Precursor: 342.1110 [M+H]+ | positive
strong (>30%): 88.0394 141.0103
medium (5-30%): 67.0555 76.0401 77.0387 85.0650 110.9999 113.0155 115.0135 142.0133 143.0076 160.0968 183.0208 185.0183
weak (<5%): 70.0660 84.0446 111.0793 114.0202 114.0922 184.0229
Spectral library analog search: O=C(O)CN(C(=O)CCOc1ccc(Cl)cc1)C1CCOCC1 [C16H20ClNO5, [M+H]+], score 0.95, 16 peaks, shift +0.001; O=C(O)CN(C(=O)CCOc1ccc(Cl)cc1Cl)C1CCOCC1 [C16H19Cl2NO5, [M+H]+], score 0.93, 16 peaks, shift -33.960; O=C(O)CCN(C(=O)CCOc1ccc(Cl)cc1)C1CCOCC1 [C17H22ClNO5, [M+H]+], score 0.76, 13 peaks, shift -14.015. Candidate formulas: C9H20ClN7O3S (+0.1 ppm), C8H17F5N5O2P (-0.8 ppm), C16H20ClNO5 (+2.1 ppm), C10H15F4N7S (-2.5 ppm), C16H21Cl2N3O (-7.2 ppm); 76 CHNOPSFCl formulas within 10 ppm. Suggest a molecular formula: C16H20ClNO5. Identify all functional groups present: carboxylic acid, amide, benzene ring, aryl chloride. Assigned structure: O=C(O)CN(C(=O)CCOc1ccccc1Cl)C1CCOCC1. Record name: 2-[3-(2-chlorophenoxy)-N-(oxan-4-yl)propanamido]acetic acid. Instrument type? Bruker timsTOF Pro 2. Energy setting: 40 eV. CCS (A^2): 179.0.
